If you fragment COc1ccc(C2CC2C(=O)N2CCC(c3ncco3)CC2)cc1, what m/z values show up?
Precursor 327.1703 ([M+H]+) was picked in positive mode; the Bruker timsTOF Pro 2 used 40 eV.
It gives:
1) {160.0524, 100}
2) {147.0811, 36}
3) {153.1031, 29}
4) {157.0653, 26}
5) {175.0761, 26}
6) {91.0549, 13}
7) {132.0575, 13}
8) {144.0573, 10}
